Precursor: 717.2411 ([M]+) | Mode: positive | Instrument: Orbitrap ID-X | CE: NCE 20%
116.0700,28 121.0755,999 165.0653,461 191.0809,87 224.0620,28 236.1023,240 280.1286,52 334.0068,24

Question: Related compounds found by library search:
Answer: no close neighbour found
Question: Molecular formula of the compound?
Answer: C35H35F2N8O5S+
Question: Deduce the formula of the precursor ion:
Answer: C35H35F2N8O5S+
Question: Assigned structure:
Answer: c1(C(O)(Cn2c[n+](C(C)OC(=O)N(C)c3ncccc3COC(=O)CNC)cn2)C(C)c2nc(-c3ccc(C#N)cc3)cs2)cc(F)ccc1F
Question: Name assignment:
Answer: Isavuconazonium
